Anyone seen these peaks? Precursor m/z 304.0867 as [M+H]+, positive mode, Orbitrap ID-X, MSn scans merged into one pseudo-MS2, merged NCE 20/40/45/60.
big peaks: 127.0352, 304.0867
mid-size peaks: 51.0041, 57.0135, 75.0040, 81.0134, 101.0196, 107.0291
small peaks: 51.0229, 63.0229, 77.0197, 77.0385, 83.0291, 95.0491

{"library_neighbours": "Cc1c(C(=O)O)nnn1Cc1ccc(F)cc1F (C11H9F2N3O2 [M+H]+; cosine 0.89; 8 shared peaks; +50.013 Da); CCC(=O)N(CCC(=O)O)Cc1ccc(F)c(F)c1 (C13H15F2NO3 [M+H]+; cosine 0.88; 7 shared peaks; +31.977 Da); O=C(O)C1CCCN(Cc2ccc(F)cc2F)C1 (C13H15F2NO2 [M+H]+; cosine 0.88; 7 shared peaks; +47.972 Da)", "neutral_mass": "303.0795", "formula": "C13H10F5N3", "fragments": "127.0352 C7H5F2+; 107.0291 C7H4F+; 51.0041 CHF2+", "diagnostic_ions": "77.0385 = phenyl", "smiles": "Cc1nc(NCc2c(F)cccc2F)cc(C(F)(F)F)n1"}
